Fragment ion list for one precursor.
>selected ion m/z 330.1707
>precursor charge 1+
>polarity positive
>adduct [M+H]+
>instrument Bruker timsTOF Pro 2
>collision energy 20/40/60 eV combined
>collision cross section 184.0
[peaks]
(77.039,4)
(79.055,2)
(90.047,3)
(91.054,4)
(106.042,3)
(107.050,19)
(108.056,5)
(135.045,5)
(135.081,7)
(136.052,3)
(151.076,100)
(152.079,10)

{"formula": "C19H23NO4", "smiles": "C(NC(=O)C(CC)Oc1ccccc1)c1ccc(OC)c(OC)c1"}
